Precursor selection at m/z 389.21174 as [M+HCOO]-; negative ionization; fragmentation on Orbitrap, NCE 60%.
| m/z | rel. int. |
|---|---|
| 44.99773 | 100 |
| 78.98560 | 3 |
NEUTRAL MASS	344.2134
FORMULA	C17H32N2O3S
SMILES	CC1CCCCC1CCNC(=O)NC1CCCC(S(C)(=O)=O)C1
